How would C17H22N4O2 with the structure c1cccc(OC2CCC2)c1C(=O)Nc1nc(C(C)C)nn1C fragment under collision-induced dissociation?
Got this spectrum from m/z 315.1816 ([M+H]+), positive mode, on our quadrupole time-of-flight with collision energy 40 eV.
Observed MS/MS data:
strong (>30%): 121.029 [C7H5O2+] 141.114 [C6H13N4+] 167.093 [C7H11N4O+]
medium (5-30%): 91.055 [C7H7+] 131.049 [C9H7O+] 133.029 [C8H5O2+] 147.081 [C10H11O+] 152.070 195.161
weak (<5%): 93.034 [C6H5O+] 107.050 [C7H7O+] 119.086 [C9H11+] 129.070 [C10H9+] 157.066 [C11H9O+] 175.076 [C11H11O2+]
CCS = 177.1
